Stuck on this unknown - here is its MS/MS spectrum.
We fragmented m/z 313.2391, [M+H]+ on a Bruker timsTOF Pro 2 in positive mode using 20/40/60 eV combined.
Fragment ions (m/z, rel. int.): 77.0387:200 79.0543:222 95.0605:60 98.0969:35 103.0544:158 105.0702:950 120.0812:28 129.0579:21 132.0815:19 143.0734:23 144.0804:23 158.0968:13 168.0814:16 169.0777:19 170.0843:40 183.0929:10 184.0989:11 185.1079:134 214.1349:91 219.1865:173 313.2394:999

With [M+H]+ as the ion type, we get M = 313.2391 - 1.0073 = 312.2318.
Candidates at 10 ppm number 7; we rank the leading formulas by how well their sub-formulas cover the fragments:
C19H28N4 +1.4 ppm, 98%
C16H29FN4O -2.3 ppm, 77%
C16H32N4S -9.4 ppm, 74%
C9H26F2N10 +2.6 ppm, 22%
Given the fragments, C19H28N4 is the most plausible formula (+1.4 ppm; RDBE 8).
Fragment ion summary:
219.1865 C14H23N2+, loss of C5H6N2
214.1349 C13H16N3+, loss of C6H13N
185.1079 C12H13N2+, loss of C7H16N2
170.0843 C11H10N2+, loss of C8H19N2
105.0702 C8H9+, loss of C11H20N4
103.0544 C8H7+, loss of C11H22N4
95.0605 C5H7N2+, loss of C14H22N2
79.0543 C6H7+, loss of C13H22N4
77.0387 C6H5+, loss of C13H24N4; phenyl
Q: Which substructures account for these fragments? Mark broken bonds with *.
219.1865 *NCc1cccc(CN2CCC(C)CC2)c1
214.1349 *Cc1cccc(CNCc2c[nH]nc2C)c1
105.0702 *Cc1cccc(C*)c1
103.0544 *Cc1cccc(C*)c1
Best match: Cc1n[nH]cc1CNCc1cccc(CN2CCC(C)CC2)c1 [C19H28N4]
